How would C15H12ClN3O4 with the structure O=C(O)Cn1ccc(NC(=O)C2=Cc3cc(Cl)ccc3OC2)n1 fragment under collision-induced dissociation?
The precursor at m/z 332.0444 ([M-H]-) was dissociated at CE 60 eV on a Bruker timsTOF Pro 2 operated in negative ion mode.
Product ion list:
[121.0402, 100];[94.0286, 71];[126.9948, 64];[119.0253, 47];[94.0397, 26];[129.0348, 21];[108.0193, 15];[150.9948, 14];[148.0504, 13];[217.0063, 12];[82.0400, 7];[165.0107, 7];[215.0012, 5];[218.0373, 5];[216.0236, 5];[159.0447, 4]
